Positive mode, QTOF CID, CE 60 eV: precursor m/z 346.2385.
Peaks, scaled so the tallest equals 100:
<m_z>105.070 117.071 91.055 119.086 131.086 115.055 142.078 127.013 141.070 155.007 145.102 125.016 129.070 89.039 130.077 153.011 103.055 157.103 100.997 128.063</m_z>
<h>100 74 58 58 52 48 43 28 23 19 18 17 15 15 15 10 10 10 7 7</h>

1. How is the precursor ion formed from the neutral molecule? [M+H]+
2. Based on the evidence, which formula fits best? C21H31NO3
3. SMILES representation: Cc1ccccc1C1(C(=O)N2CCC(O)CC(C)(C)C2)CCOCC1
